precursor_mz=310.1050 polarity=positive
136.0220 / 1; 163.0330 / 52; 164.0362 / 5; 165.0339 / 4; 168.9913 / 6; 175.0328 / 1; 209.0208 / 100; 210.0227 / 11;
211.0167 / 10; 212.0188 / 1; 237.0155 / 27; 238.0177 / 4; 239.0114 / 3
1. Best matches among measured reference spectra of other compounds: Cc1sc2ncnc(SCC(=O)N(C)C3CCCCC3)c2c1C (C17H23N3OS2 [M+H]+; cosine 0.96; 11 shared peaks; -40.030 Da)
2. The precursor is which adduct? [M+H]+
3. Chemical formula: C14H19N3OS2
4. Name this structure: N-tert-butyl-2-({5,6-dimethylthieno[2,3-d]pyrimidin-4-yl}sulfanyl)acetamide
5. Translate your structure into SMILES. Cc1sc2ncnc(SCC(=O)NC(C)(C)C)c2c1C
6. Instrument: Bruker timsTOF Pro 2
7. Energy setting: 40 eV
8. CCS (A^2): 174.1
